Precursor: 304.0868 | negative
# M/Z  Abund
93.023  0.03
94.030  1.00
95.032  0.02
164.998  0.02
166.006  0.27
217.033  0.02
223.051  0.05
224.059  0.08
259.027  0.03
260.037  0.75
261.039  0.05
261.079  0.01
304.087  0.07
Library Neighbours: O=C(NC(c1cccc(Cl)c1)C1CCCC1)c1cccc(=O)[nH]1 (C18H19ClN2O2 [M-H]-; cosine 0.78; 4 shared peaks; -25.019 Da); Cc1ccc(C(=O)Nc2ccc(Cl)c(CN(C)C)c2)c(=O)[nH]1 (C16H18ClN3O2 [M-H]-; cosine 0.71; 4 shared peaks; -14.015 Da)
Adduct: [M-H]-
Neutral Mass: 305.0931
Formula: C15H16ClN3O2
Fragments: 260.037 C13H9ClN2O2-; 223.051 C13H7N2O2-; 166.006 C8H5ClNO-; 94.030 C5H4NO-
Smiles: CN(C)Cc1cc(NC(=O)c2cc[nH]c(=O)c2)ccc1Cl
Instrument: Bruker timsTOF Pro 2
Collision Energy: 40 eV
Ccs: 174.8
